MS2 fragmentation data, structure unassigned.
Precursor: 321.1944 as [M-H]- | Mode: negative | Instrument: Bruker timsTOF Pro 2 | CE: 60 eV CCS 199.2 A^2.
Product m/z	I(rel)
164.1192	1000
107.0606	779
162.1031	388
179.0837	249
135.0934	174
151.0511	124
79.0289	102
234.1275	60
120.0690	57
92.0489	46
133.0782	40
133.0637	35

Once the [M-H]- adduct is accounted for, M = 321.1944 + 1.0073 = 322.2017 Da.
Q: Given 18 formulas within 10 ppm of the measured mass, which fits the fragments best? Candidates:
C9H26N10OS +1.6 ppm, 83%
C16H26N4O3 +3.7 ppm, 100%
C14H23FN8 -4.0 ppm, 92%
C11H24F2N8O -7.6 ppm, 86%
In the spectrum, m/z 179.0837 is attributed to C9H11N2O2- from C16H26N4O3, which C14H23FN8 cannot reproduce.
Consensus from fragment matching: C16H26N4O3 (+3.7 ppm error, RDBE 6).
Proposed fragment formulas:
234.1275 C12H16N3O2-, loss of C4H9NO
179.0837 C9H11N2O2-, loss of C7H14N2O
164.1192 C9H14N3-, loss of C7H11NO3
162.1031 C9H12N3-, loss of C7H13NO3
151.0511 C7H7N2O2-, loss of C9H18N2O
135.0934 C8H11N2-, loss of C8H14N2O3
120.0690 C7H8N2-, loss of C9H17N2O3
107.0606 C6H7N2-, loss of C10H18N2O3
79.0289 C4H3N2-, loss of C12H22N2O3
Fragment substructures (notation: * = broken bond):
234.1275 *N1CCC(c2nc(C)c(C(=O)OCC)[nH]2)CC1
164.1192 *c1[nH]c(C2CCN(*)CC2)nc1C
162.1031 *c1[nH]c(C2CCN(*)CC2)nc1C
151.0511 *c1nc(C)c(C(=O)OCC)[nH]1
The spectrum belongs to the C16H26N4O3 compound CCOC(=O)c1[nH]c(C2CCN(C(=O)CN(C)C)CC2)nc1C.
